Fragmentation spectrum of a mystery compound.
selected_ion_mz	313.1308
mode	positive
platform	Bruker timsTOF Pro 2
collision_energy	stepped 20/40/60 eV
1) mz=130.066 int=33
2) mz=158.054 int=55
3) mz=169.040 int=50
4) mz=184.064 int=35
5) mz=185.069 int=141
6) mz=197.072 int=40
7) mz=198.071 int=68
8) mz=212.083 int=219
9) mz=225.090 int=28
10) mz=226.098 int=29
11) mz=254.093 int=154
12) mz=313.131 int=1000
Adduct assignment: [M+H]+
What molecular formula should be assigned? C16H16N4O3
Which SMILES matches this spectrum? NC(=O)CC1COCCN1c1ncnc2c1oc1ccccc12
